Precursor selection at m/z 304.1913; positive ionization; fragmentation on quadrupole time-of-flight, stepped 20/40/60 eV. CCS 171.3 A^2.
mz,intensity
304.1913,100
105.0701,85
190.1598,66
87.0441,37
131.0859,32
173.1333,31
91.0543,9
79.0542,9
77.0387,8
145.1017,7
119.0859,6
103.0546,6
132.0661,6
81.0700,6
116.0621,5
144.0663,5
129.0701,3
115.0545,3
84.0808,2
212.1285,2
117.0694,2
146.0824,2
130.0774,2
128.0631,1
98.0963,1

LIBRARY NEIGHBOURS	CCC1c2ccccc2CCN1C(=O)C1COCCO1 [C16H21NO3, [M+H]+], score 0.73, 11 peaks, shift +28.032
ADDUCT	[M+H]+
CANDIDATE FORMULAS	C11H25N7OS (-0.3 ppm), C18H25NO3 (+1.9 ppm), C16H27F2NS (+2.6 ppm), C13H26ClN5O (+4.7 ppm), C12H26N5O2P (+5.3 ppm); 12 CHNOPSFCl formulas within 10 ppm
FORMULA	C18H25NO3
FRAGMENTS	190.1598 C13H20N+, 105.0701 C8H9+, 87.0441 C4H7O2+
SMILES	Cc1cccc(C2CCCCCN2C(=O)C2COCCO2)c1
